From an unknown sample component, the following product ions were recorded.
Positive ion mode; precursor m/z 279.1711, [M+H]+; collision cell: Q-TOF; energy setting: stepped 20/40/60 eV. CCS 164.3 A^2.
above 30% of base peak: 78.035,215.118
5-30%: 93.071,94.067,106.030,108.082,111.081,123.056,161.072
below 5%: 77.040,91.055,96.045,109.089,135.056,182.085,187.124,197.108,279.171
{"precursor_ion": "C15H23N2O3+", "formula": "C15H22N2O3", "smiles": "CCOC1CC(O)(CNC(=O)c2ccccn2)C1(C)C"}
